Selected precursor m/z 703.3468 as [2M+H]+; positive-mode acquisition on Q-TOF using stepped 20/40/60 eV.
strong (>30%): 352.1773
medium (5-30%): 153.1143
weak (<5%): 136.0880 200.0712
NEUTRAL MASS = 351.1695
FORMULA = C19H21N5O2
FRAGMENTS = 352.1773 C19H22N5O2+; 200.0712 C12H10NO2+; 153.1143 C7H13N4+; 136.0880 C7H10N3+
GROUPS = amide; benzene ring
SMILES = Cc1oc(-c2ccccc2)nc1CC(=O)NCc1nnc2n1CCCC2
